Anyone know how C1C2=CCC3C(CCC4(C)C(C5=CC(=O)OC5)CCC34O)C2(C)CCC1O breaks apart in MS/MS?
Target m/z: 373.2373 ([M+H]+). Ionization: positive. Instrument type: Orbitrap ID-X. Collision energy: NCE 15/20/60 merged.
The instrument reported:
n,m/e,I(rel),Annotation
1,373.238,0.301,C23H33O4+
2,355.227,0.653,C23H31O3+
3,337.217,1.000,C23H29O2+
4,319.206,0.135,C23H27O+
5,291.211,0.133,C22H27+
6,159.117,0.169,C12H15+
7,145.101,0.172,C11H13+
8,131.085,0.223,C10H11+
9,119.085,0.150,C9H11+
10,117.070,0.133,C9H9+
11,105.070,0.240,C8H9+
12,93.070,0.122,C7H9+
13,91.054,0.260,C7H7+
14,81.070,0.204,C6H9+
15,79.054,0.119,C6H7+
16,67.054,0.122,C5H7+
